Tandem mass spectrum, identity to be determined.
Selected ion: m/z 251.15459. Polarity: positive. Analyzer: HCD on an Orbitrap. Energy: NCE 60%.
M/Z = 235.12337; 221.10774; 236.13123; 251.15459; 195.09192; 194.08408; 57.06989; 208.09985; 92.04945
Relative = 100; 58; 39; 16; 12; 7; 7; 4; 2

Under [M+H]+, neutral M equals 251.15459 - 1.0073 = 250.1473 Da.
Formula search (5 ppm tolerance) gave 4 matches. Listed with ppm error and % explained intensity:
C17H18N2 +1.3 ppm, 100%
C7H16F2N8 +2.9 ppm, 99%
C14H19FN2O -3.3 ppm, 4%
Rather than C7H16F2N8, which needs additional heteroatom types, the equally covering C17H18N2 is selected (+1.3 ppm, RDBE 10).
The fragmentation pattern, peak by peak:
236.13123 C16H16N2+, loss of a methyl radical (CH3)
235.12337 C16H15N2+, loss of CH4
221.10774 C15H13N2+, loss of C2H6
195.09192 C13H11N2+, loss of butene (C4H8)
194.08408 C13H10N2+, loss of C4H9
Record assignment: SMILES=CC(C)(C)c1ccc(-c2nc3ccccc3[nH]2)cc1; formula=C17H18N2
